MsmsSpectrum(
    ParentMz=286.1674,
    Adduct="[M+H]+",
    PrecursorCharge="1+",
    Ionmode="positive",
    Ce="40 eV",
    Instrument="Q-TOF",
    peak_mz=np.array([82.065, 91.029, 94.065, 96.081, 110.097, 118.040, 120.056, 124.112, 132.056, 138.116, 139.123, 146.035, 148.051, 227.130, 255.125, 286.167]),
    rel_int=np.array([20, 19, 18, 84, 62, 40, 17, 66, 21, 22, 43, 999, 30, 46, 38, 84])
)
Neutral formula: C15H19N5O. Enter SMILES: CN1CC2CCCN(C(=O)c3cc4ncccn4n3)C2C1. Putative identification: (4aS,7aS)-6-methyl-1-{pyrazolo[1,5-a]pyrimidine-2-carbonyl}-octahydro-1H-pyrrolo[3,4-b]pyridine.
